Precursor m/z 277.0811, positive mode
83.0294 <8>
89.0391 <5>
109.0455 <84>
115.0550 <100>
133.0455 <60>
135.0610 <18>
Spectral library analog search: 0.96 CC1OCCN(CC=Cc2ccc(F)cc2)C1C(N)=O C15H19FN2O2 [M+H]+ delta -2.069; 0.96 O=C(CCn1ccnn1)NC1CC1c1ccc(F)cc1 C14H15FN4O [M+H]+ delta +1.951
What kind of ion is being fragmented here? [M+H]+
Formulas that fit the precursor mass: C14H13FN2OS (+2.0 ppm), C13H15ClF2O2 (+3.5 ppm), C6H18ClN4O4P (-5.8 ppm), C7H18Cl2N4O3 (-6.4 ppm); 40 CHNOPSFCl formulas within 10 ppm
Assigned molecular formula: C14H13FN2OS
Label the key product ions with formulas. 135.0610 C9H8F+; 133.0455 C9H6F+; 109.0455 C7H6F+; 89.0391 C7H5+
Which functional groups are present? amide, benzene ring, thiazole, aryl fluoride
What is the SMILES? O=C(NCc1nccs1)C1(c2ccc(F)cc2)CC1
What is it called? 1-(4-fluorophenyl)-N-[(1,3-thiazol-2-yl)methyl]cyclopropane-1-carboxamide
Instrument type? Bruker timsTOF Pro 2
Energy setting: 60 eV
Collision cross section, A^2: 163.7
